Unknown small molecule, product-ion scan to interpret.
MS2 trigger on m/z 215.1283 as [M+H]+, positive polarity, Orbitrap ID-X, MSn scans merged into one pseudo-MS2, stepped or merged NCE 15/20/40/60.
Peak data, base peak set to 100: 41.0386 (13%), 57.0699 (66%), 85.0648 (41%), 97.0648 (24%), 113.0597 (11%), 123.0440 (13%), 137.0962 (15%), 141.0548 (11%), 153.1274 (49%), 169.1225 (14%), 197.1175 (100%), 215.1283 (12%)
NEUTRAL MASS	214.1205
PRECURSOR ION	C11H19O4+
FRAGMENTS	197.1175 C11H17O3+, 153.1274 C10H17O+, 57.0699 C4H9+
NEUTRAL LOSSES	H2O (water) to 197.1175
DIAGNOSTIC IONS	57.0699 = butyl cation
FORMULA	C11H18O4
RDBE	3
CLASS	Pyranones and derivatives
NP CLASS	Polyketides / Cyclic polyketides / 2-pyrone derivatives
GROUPS	lactone; alcohol; methoxy
NAME	Pestalotin
SMILES	O=C1C=C(OC)CC(C(O)CCCC)O1
REPORTED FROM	Pestalotiopsis oenotherae, Pestalotiopsis cryptomeriae
